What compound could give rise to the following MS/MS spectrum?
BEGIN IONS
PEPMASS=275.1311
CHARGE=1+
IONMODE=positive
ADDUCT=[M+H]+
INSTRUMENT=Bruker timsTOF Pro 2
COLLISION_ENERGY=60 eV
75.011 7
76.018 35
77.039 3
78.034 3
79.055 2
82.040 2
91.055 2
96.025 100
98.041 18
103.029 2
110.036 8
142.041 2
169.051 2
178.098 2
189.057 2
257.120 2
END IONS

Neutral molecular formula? C14H15FN4O. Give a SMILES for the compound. O=C(Nc1cc(C2CCCC2)[nH]n1)c1ncccc1F.
